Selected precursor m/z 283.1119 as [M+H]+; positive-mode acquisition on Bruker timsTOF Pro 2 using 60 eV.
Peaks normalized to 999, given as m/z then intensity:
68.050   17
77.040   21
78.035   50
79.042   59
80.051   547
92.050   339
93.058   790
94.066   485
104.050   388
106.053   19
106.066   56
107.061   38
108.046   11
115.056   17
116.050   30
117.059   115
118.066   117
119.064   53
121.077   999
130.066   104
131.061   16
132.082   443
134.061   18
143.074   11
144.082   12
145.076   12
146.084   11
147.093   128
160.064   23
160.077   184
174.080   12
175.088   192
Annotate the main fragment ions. 121.077 C7H9N2+, 93.058 C6H7N+, 80.051 C5H6N+. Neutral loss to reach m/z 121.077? C6H10O3S. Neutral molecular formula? C13H18N2O3S. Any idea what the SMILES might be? CN(Cc1cccnc1)C(=O)C1(S(C)(=O)=O)CCC1. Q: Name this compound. 1-methanesulfonyl-N-methyl-N-[(pyridin-3-yl)methyl]cyclobutane-1-carboxamide.
